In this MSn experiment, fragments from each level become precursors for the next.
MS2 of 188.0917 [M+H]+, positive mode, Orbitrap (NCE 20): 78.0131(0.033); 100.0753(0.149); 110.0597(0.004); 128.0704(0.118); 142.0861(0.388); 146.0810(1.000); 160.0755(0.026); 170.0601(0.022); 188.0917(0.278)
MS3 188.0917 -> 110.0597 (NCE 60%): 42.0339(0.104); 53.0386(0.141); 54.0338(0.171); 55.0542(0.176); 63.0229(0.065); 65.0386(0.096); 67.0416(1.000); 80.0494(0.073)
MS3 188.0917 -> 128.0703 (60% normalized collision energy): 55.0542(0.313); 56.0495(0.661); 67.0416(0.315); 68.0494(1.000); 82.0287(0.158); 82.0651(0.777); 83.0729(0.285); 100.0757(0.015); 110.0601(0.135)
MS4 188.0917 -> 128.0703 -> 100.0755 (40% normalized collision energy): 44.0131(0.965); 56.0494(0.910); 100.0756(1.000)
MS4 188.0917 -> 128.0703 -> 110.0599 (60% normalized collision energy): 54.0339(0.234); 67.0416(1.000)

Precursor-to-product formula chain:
C8H14NO4+ -(C2H6O3)-> C6H8NO+
C8H14NO4+ -(C2H4O2)-> C6H10NO2+ -(CO)-> C5H10NO+
C8H14NO4+ -(C2H4O2)-> C6H10NO2+ -(H2O)-> C6H8NO+
formula	C8H13NO4
smiles	OC(=O)C1(O)CCCN(C(C)=O)C1
name	1-acetyl-3-hydroxypiperidine-3-carboxylic acid
